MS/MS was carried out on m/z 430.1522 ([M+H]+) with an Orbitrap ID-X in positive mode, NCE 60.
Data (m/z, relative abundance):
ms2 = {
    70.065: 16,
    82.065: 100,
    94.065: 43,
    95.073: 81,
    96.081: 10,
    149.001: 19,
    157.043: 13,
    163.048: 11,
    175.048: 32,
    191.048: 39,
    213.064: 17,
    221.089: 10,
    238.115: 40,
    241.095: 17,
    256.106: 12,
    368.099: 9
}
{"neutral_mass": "429.1446", "formula": "C18H22F3N5O2S", "rdbe": "9", "groups": "sulfonamide; pyridine; pyrrolidine; imidazole; trifluoromethyl", "smiles": "CC(C)n1cnc(S(=O)(=O)N2CCC3CN(c4ccc(C(F)(F)F)cn4)CC32)c1"}
